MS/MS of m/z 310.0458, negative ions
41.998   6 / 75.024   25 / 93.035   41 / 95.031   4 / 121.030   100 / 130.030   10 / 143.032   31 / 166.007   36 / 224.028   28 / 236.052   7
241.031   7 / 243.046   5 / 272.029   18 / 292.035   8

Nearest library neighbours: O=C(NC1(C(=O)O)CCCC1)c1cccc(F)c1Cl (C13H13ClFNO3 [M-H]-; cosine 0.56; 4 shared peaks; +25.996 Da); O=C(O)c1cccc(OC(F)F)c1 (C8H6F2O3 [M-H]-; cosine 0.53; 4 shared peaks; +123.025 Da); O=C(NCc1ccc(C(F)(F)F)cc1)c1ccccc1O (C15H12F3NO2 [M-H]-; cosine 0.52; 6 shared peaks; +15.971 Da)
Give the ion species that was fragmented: [M-H]-
Neutral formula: C15H12ClF2NO2
Which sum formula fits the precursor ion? C15H11ClF2NO2-
Which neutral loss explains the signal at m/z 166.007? C7H6F2O
Index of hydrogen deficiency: 9
Please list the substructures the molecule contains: amide, benzene ring, aryl chloride
Which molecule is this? N-(5-chloro-2-methylphenyl)-4-(difluoromethoxy)benzamide
Please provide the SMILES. Cc1ccc(Cl)cc1NC(=O)c1ccc(OC(F)F)cc1
Which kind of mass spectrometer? Orbitrap ID-X
CE: NCE 60%
